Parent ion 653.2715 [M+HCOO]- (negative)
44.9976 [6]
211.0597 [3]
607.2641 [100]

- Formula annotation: C33H40N2O9
- Label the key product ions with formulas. 607.2641 C33H39N2O9-, 44.9976 CHO2-
- Best-matching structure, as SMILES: C1C2C(CC(OC(=O)c3cc(OC)c(OC)c(OC)c3)C(OC)C2C(=O)OC)CN2CCc3c([nH]c4cc(OC)ccc34)C12
- Which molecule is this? reserpine
- What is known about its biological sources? Rauvolfia serpentina, Rauvolfia verticillata, Alstonia constricta and others
- Instrument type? Orbitrap ID-X
- Which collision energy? NCE 20%
